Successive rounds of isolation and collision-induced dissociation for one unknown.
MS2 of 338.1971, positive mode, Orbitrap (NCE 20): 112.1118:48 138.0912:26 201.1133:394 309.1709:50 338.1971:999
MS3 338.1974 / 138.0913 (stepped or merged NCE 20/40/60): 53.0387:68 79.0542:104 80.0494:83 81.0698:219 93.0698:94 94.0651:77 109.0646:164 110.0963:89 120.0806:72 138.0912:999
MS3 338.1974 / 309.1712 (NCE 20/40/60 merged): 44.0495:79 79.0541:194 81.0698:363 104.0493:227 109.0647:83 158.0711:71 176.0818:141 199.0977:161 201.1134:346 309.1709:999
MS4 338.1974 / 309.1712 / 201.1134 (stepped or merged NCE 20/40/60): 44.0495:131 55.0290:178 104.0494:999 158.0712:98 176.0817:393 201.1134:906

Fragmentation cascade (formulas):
C19H24N5O+, minus C11H12N4 gives C8H12NO+
C19H24N5O+, minus CH3N gives C18H21N4O+, minus C7H8O gives C11H13N4+
Q: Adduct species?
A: [M+H]+
Q: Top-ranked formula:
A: C19H23N5O
Q: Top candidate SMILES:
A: O=C(C1CC12CCNCC2)N1CCn2c(nnc2-c2ccccc2)C1
